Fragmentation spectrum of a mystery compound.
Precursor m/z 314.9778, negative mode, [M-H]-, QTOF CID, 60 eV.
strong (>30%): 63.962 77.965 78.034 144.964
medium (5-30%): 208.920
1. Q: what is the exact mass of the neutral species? 315.9840
2. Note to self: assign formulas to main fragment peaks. 78.034 C5H4N-; 77.965 NO2S-; 63.962 O2S-
3. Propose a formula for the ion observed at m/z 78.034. C5H4N-
4. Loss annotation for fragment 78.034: C7H5Cl2NO2S
5. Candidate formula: C12H10Cl2N2O2S
6. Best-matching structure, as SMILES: O=S(=O)(NCc1cccnc1)c1ccc(Cl)c(Cl)c1
7. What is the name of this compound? 3,4-dichloro-N-[(pyridin-3-yl)methyl]benzene-1-sulfonamide
